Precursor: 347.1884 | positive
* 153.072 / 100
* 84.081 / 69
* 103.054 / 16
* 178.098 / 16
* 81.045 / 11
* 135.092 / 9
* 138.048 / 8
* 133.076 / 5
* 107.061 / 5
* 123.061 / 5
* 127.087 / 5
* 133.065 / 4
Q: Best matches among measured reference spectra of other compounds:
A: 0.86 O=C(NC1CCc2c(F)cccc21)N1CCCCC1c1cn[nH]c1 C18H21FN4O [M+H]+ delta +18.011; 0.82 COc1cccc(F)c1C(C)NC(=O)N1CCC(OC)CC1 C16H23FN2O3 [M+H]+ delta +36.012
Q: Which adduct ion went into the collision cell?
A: [M+H]+
Q: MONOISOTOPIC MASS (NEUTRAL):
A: 346.1805
Q: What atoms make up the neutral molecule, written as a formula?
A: C18H23FN4O2
Q: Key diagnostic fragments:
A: 84.081 = tetrahydropyridinium (piperidine type)
Q: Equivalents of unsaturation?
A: 9
Q: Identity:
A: N-[1-(2-fluoro-6-methoxyphenyl)ethyl]-2-(1H-pyrazol-4-yl)piperidine-1-carboxamide
Q: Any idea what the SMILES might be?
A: COc1cccc(F)c1C(C)NC(=O)N1CCCCC1c1cn[nH]c1
Q: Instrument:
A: Bruker timsTOF Pro 2
Q: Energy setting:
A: 40 eV
Q: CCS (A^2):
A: 179.1
